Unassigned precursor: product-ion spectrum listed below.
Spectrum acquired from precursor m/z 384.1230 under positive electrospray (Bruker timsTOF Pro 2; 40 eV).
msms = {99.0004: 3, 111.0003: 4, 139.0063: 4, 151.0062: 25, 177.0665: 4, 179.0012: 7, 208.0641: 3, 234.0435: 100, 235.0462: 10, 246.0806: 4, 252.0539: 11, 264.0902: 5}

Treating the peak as [M+H]+ leaves a neutral of 384.1230 - 1.0073 = 383.1157 Da.
131 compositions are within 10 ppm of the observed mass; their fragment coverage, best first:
C14H15F2N7O4 +1.0 ppm, 100%
C17H17N7O2S -1.9 ppm, 100%
C19H18ClN5O2 +2.1 ppm, 100%
C18H18N5O3P +2.6 ppm, 100%
Fragment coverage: C19H18ClN5O2 equals C14H15F2N7O4. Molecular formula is C19H18ClN5O2 (+2.1 ppm, RDBE 13).
Key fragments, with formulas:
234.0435 C11H9ClN3O+, loss of C8H10N2O
208.0641 C10H11ClN3+, loss of C9H8N2O2
177.0665 C9H9N2O2+, loss of C10H10ClN3
111.0003 C6H4Cl+, loss of C13H15N5O2
Interpreted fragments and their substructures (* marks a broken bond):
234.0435 *C(=O)c1nc(CC)n(-c2ccccc2Cl)n1
208.0641 *c1nc(CC)n(-c2ccccc2Cl)n1
177.0665 *C(=O)N1CC(C)Oc2ncccc21
111.0003 *c1ccccc1Cl
Formula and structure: C19H18ClN5O2; CCc1nc(C(=O)N2CC(C)Oc3ncccc32)nn1-c1ccccc1Cl
Stereochemistry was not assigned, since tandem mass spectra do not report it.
